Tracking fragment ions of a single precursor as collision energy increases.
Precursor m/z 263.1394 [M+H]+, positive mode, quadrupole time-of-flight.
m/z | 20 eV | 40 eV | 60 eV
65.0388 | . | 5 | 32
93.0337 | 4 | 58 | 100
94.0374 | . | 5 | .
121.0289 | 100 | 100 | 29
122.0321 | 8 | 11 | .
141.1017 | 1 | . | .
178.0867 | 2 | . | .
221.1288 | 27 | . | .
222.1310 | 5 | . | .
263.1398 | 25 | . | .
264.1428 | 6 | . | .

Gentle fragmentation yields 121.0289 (C7H5O2+) as the main ion, while stronger fragmentation makes 93.0337 (C6H5O+) the main ion.
Empirical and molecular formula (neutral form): C14H18N2O3. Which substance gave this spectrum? 1-[4-(3-hydroxybenzoyl)-1,4-diazepan-1-yl]ethan-1-one. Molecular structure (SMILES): CC(=O)N1CCCN(C(=O)c2cccc(O)c2)CC1.
